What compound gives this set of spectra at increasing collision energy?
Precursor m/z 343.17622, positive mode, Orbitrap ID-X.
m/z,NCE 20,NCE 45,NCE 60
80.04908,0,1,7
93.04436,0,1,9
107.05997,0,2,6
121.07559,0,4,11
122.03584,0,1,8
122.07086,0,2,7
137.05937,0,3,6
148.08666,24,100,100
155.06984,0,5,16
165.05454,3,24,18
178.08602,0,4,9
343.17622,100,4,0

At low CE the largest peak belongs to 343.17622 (C18H23N4O3+); by high CE, 148.08666 (C8H10N3+) is largest.
{"adduct": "[M+H]+", "fragments": "165.05454 C9H9O3+, 148.08666 C8H10N3+, 121.07559 C7H9N2+", "formula": "C18H22N4O3", "smiles": "COc1cc(OC)cc(C(=O)N(C)C2CN(c3ccc(C)nn3)C2)c1", "name": "3,5-dimethoxy-N-methyl-N-[1-(6-methylpyridazin-3-yl)azetidin-3-yl]benzamide"}
